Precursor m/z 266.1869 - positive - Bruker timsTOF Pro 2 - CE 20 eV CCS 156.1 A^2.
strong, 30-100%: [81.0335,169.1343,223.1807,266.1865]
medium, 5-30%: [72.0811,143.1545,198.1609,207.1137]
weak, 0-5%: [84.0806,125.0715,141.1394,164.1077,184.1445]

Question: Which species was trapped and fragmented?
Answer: [M+H]+
Question: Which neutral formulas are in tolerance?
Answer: C14H23N3O2 (+2.2 ppm), C12H28NO3P (-4.0 ppm), C9H24ClN7 (+5.5 ppm); 7 CHNOPSFCl formulas within 10 ppm
Question: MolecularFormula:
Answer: C14H23N3O2
Question: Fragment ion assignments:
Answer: 169.1343 C9H17N2O+, 81.0335 C5H5O+, 72.0811 C4H10N+
Question: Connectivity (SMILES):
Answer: CCN(C)CC1CCN(C(=O)NCc2ccco2)C1
